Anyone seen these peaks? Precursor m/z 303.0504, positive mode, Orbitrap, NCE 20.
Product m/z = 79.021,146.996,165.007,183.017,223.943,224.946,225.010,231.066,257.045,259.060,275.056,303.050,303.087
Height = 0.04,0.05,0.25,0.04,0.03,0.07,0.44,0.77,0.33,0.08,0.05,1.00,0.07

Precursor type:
[M+H-H2O]+
Which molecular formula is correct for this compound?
C15H12O8
Assign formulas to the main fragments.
259.060 C14H11O5+, 257.045 C14H9O5+, 231.066 C13H11O4+
SMILES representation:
COc1cc(O)c(C(=O)O)c(-c2c(C)cc(C(=O)O)oc2=O)c1
Assigned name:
alternarian acid
